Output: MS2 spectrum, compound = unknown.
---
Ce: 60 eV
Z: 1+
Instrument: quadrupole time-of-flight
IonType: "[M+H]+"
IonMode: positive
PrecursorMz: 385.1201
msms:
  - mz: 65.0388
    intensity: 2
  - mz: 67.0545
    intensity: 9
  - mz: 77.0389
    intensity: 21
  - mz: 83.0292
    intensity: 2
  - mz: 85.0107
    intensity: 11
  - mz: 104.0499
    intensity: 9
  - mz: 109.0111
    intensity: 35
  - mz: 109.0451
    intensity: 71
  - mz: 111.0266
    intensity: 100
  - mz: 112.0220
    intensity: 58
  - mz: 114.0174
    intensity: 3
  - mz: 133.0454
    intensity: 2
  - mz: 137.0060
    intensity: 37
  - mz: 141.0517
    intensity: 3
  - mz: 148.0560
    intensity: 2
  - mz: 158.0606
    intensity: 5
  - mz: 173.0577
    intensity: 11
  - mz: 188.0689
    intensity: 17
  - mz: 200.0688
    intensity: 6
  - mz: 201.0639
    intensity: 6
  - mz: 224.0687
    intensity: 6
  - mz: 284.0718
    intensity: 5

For [M+H]+ the neutral molecule weighs 385.1201 - 1.0073 = 384.1128.
Formula: C18H19F3N2O2S, +2.3 ppm, RDBE 9 (one of 161 candidates at 10 ppm).
Fragment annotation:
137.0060 C7H5OS+, loss of C11H15F3N2O
112.0220 C5H6NS+, loss of C13H14F3NO2
111.0266 C6H7S+, loss of C12H13F3N2O2
109.0111 C6H5S+, loss of C12H15F3N2O2
77.0389 C6H5+, loss of C12H15F3N2O2S; phenyl
Each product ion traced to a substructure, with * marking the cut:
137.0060 *C(=O)CC(*)c1cccs1
112.0220 *NC(*)c1cccs1
111.0266 *CC(*)c1cccs1
109.0111 *CC(*)c1cccs1
Solution: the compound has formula C18H19F3N2O2S and SMILES CC(=O)NC(CC(=O)Nc1cccc(CCC(F)(F)F)c1)c1cccs1.
